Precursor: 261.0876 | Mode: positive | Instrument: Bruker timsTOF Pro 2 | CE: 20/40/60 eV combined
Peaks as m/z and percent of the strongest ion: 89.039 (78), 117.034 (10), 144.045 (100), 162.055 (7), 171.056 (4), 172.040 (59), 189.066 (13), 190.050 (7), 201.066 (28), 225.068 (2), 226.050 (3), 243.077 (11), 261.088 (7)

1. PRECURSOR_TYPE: [M+H]+
2. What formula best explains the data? C13H12N2O4
3. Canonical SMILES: O=C(O)CCNC(=O)c1cc2ccccc2c(=O)[nH]1
4. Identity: 3-[(1-oxo-1,2-dihydroisoquinolin-3-yl)formamido]propanoic acid
